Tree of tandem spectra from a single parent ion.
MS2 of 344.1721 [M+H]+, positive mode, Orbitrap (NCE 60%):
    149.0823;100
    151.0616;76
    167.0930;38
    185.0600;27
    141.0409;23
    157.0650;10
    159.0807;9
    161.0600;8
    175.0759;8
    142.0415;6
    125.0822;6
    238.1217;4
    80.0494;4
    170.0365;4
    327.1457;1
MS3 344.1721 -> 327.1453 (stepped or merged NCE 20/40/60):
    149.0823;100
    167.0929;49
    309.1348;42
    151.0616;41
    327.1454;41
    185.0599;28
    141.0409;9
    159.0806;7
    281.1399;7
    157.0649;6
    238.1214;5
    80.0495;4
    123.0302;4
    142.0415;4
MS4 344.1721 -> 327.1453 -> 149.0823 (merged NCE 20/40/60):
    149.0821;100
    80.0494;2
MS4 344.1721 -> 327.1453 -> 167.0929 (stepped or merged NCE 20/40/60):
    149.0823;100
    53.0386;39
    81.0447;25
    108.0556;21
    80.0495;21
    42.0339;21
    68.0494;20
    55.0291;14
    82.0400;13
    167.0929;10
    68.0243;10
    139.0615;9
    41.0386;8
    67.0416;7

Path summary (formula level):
C17H22N5O3+ -(H3N)-> C17H19N4O3+ -(C10H10O3)-> C7H9N4+
1. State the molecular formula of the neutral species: C17H21N5O3
2. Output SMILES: COc1ccc(C2C(C(N)=O)=C(C)Nc3nc(CCCO)nn32)cc1
